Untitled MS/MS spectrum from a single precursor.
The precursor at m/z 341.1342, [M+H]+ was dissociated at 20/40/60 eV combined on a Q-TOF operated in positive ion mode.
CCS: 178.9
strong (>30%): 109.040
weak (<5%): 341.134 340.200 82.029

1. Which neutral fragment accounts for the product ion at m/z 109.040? C9H11F3N4
2. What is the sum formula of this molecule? C14H15F3N6O
3. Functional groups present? amide, piperazine, pyrazole, pyrimidine, trifluoromethyl
4. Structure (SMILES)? Cn1cc(C(=O)N2CCN(c3nccc(C(F)(F)F)n3)CC2)cn1
5. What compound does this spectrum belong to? 2-[4-(1-methyl-1H-pyrazole-4-carbonyl)piperazin-1-yl]-4-(trifluoromethyl)pyrimidine
